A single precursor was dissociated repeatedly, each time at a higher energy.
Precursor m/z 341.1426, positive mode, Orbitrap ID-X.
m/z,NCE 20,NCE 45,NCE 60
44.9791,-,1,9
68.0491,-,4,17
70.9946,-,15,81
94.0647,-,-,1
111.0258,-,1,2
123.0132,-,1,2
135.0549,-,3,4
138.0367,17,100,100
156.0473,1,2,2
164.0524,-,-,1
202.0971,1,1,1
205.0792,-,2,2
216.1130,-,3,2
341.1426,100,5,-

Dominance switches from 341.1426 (C18H21N4OS+) to 138.0367 (C7H8NS+) across the collision energy range.
Adduct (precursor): [M+H]+
So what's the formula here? C18H20N4OS
Deduced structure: C1(c2nc(CN3CCN(c4nc5ccccc5o4)CC3)cs2)CC1
